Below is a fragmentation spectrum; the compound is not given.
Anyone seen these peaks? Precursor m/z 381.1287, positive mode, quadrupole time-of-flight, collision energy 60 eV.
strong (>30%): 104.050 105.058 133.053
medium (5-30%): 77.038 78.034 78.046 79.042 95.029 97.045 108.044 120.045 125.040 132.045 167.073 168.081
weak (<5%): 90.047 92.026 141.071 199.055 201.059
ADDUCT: [M+H]+
FORMULA: C18H21FN2O4S
SMILES: CC(C)N(C)S(=O)(=O)c1ccc(NC(=O)COc2ccccc2F)cc1
